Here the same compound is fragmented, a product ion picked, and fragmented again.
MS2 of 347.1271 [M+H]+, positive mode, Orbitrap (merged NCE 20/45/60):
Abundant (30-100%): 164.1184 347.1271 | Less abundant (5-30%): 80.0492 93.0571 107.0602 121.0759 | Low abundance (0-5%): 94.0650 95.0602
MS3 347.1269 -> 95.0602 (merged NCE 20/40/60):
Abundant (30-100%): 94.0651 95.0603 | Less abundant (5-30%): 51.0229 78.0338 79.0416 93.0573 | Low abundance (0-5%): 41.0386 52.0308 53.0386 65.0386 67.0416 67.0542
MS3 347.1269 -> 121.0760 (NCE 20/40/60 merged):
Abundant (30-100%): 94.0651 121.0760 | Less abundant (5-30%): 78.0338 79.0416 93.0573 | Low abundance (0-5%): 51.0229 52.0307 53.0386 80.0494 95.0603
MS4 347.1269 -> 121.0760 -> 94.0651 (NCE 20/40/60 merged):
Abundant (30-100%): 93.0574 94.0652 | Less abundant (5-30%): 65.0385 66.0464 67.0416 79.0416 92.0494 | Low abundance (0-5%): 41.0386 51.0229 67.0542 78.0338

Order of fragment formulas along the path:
C17H20ClN4O2+ -(C12H13ClN2O2)-> C5H7N2+
C17H20ClN4O2+ -(C10H11ClN2O2)-> C7H9N2+ -(CHN)-> C6H8N+
Question: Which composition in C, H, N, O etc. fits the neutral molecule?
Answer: C17H19ClN4O2
Question: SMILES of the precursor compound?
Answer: COc1cc(NC(=O)N2CCN(c3ccncc3)CC2)ccc1Cl
